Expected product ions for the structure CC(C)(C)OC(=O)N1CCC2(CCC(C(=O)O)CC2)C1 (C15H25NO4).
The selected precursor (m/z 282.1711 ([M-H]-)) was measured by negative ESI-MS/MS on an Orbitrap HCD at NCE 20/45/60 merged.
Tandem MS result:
# +++, above 30% of base peak
182.1176, 282.1711 [C15H24NO4-]
# ++, 5-30%
226.1076 [C11H16NO4-]
# +, below 5%
180.1028 [C10H14NO2-]
